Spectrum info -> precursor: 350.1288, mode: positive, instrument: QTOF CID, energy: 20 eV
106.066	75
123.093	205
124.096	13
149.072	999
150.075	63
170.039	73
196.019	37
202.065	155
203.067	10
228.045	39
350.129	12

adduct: [M+H]+
candidate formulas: C15H19N5O3S (+1.9 ppm), C20H16FN3O2 (-3.2 ppm), C14H24Cl2F3NO (+8.1 ppm), C20H19N3OS (-9.6 ppm); 79 CHNOPSFCl formulas within 10 ppm
formula: C15H19N5O3S
smiles: Cc1cccnc1CNC(=O)Nc1nnc(CCCC(=O)OC)s1
